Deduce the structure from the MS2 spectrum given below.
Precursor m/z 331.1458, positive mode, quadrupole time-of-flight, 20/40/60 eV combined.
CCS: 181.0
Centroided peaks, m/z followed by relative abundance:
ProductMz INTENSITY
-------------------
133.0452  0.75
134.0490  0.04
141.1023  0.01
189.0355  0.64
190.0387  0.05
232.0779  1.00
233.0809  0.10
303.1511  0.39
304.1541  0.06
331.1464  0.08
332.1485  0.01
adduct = [M+H]+
formula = C18H19FN2O3
smiles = C1(=O)NCCN(C(=O)c2ccc(-c3ccc(F)cc3)o2)C1CCC
name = 4-[5-(4-fluorophenyl)furan-2-carbonyl]-3-propylpiperazin-2-one
